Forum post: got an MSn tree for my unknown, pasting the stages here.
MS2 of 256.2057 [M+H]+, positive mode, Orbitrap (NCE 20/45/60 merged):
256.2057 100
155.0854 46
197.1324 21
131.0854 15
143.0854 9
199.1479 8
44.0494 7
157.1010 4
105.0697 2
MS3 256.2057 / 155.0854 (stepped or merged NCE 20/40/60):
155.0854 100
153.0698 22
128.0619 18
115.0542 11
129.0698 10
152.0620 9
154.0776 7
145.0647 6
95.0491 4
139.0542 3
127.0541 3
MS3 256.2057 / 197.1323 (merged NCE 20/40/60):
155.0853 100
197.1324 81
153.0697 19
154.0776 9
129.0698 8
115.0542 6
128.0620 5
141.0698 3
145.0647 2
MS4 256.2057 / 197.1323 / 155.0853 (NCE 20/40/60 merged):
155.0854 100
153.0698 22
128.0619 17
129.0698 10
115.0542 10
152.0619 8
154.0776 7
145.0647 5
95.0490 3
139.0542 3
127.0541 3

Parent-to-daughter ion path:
C18H26N+, minus C6H15N gives C12H11+
C18H26N+, minus C3H9N gives C15H17+, minus C3H6 gives C12H11+
formula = C18H25N
class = Alkaloids and derivatives > Morphinans
smiles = Cc1ccc2c(c1)C13CCCCC1C(C2)N(C)CC3
name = N,3-Dimethylmorphinan
